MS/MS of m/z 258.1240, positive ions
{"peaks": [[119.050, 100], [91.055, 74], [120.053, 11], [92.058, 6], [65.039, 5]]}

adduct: [M+H]+
formula: C14H15N3O2
fragments: 119.050 C8H7O+, 91.055 C7H7+
groups: amide; benzene ring
name: 2-methyl-N-[1-(1,2,4-oxadiazol-3-yl)cyclobutyl]benzamide
smiles: N(C(=O)c1ccccc1C)C1(c2ncon2)CCC1
instrument: Bruker timsTOF Pro 2
collision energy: stepped 20/40/60 eV
ccs: 155.0
